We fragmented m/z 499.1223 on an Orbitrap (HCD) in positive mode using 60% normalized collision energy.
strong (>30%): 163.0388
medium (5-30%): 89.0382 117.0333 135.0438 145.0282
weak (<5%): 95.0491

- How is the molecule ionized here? [M+H-H2O]+
- Mass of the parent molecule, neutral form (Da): 516.1268
- Precursor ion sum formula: C25H23O11+
- Neutral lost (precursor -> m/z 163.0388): C16H16O8
- Molecular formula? C25H24O12
- What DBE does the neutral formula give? 14
- Classification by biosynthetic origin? Shikimates and Phenylpropanoids; Phenylpropanoids (C6-C3); Cinnamic acids and derivatives
- Substructures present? carboxylic acid, ester, phenol, alcohol, benzene ring
- Compound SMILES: O=C(C=Cc1ccc(O)c(O)c1)OC1CC(O)(C(=O)O)CC(OC(=O)C=Cc2ccc(O)c(O)c2)C1O
- What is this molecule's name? Dicaffeoylquinic acid
- Which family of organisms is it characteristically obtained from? Asteraceae
